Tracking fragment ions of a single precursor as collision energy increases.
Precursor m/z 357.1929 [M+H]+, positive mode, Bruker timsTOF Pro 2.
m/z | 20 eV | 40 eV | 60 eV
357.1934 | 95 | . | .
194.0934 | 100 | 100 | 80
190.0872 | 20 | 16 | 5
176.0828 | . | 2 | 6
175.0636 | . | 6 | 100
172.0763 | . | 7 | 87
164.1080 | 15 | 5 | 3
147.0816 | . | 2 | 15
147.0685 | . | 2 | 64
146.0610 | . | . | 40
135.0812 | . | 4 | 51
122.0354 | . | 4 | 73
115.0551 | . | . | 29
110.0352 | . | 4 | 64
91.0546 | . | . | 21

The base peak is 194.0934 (C9H12N3O2+) when the collision energy is low and 175.0636 (C8H7N4O+) when it is high.
Fragments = 194.0934 C9H12N3O2+; 190.0872 C11H12NO2+; 175.0636 C8H7N4O+; 172.0763 C11H10NO+; 164.1080 C10H14NO+; 147.0816 C10H11O+; 147.0685 C7H7N4+; 146.0610 C9H8NO+
Formula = C19H24N4O3
Smiles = COc1ccc2c(c1)CN(C(=O)Nc1ccnn1CC1CCOC1)CC2
Name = 7-methoxy-N-{1-[(oxolan-3-yl)methyl]-1H-pyrazol-5-yl}-1,2,3,4-tetrahydroisoquinoline-2-carboxamide
